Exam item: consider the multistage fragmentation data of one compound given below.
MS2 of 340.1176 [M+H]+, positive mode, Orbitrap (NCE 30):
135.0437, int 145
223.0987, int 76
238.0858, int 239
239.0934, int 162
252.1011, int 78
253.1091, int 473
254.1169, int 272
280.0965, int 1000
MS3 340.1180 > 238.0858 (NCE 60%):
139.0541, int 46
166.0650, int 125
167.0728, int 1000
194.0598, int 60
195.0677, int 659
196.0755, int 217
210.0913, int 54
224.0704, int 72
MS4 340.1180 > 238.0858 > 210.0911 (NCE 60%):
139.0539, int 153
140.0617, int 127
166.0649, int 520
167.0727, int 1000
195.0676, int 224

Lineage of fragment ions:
C19H18NO5+ -(C4H6O3)-> C15H12NO2+ -(CO)-> C14H12NO+
Q: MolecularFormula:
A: C19H17NO5
Q: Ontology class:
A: Phenol ethers / Anisoles
Q: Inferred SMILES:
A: COc1ccc(-c2noc(CC(=O)O)c2-c2ccc(OC)cc2)cc1
Q: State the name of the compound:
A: mofezolac
